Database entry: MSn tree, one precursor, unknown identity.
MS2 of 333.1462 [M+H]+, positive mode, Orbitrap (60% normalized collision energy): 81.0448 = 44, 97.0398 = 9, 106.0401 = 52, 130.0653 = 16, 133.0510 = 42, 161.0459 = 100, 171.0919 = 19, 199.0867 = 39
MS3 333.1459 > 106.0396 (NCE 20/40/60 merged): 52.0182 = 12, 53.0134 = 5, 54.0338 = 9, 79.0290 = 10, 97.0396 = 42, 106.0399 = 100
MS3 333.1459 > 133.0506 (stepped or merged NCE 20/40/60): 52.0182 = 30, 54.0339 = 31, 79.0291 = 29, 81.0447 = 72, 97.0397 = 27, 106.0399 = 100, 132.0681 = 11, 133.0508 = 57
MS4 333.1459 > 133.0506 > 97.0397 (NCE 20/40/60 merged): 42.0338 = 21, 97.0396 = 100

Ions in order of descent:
C18H17N6O+ -(C12H12N2O)-> C6H5N4+
{"formula": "C18H16N6O", "smiles": "Cc1cc(C)n(-c2ccc(C(=O)Nc3cn4cccnc4n3)cc2)n1"}
